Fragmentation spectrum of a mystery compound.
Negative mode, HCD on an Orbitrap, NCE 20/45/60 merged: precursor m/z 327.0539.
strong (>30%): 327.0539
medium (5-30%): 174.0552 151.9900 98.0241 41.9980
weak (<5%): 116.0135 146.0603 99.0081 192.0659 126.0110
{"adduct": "[M-H]-", "formula": "C17H13ClN2O3", "smiles": "c1cc(NC(=O)c2ccc(N3C(=O)CCC3=O)cc2)ccc1Cl", "name": "N-(4-chlorophenyl)-4-(2,5-dioxopyrrolidin-1-yl)benzamide"}
